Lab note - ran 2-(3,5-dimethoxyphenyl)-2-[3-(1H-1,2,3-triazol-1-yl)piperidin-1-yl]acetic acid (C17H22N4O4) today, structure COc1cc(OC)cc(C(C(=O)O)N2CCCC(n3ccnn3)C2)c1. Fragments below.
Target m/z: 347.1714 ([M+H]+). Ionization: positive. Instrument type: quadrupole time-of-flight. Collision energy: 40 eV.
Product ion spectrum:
abundant [> 30 %]	254.1405 [C13H20NO4+] 195.0657 [C10H11O4+] 84.0805 [C5H10N+] 214.0781 139.0755 [C8H11O2+] 234.1490 [C14H20NO2+] 151.0779 139.0872
